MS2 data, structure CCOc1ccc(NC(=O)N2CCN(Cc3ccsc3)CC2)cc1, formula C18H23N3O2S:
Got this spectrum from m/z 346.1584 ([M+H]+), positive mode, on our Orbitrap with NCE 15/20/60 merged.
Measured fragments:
85.0756 (6), 97.0102 (96), 183.0950 (100)
